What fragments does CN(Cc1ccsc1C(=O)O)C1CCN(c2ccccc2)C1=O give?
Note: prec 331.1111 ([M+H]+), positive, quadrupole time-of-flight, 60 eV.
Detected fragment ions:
M/Z: 77.039; 82.995; 85.011; 87.007; 97.011; 104.050; 106.066; 110.991; 113.006; 117.058; 125.006; 132.082; 138.985; 141.002; 142.997; 154.033; 160.075; 200.031
I: 0.07; 0.02; 1.00; 0.05; 0.22; 0.07; 0.32; 0.03; 0.12; 0.05; 0.14; 0.03; 0.22; 0.85; 0.05; 0.03; 0.02; 0.03
label: C6H5+; C4H3S+; C4H5S+; -; C5H5S+; C7H6N+; C7H8N+; C5H3OS+; C5H5OS+; C8H7N+; C6H5OS+; C9H10N+; C6H3O2S+; C6H5O2S+; -; C7H8NOS+; C10H10NO+; -
CCS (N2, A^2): 175.8
